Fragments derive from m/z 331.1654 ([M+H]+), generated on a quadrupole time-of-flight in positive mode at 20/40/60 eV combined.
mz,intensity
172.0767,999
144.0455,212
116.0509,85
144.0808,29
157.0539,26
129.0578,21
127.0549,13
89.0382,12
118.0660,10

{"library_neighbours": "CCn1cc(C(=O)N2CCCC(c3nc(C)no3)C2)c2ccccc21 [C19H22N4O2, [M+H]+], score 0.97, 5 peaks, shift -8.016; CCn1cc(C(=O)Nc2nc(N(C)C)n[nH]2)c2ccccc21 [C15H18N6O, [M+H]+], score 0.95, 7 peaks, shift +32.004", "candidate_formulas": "C18H22N2O4 (+0.5 ppm), C15H26ClF3O2 (+2.4 ppm), C12H27ClN2O6 (+7.1 ppm); 48 CHNOPSFCl formulas within 10 ppm", "formula": "C18H22N2O4", "smiles": "CCn1cc(C(=O)NC2(CC(=O)O)CCOCC2)c2ccccc21", "name": "2-[4-(1-ethyl-1H-indole-3-amido)oxan-4-yl]acetic acid"}
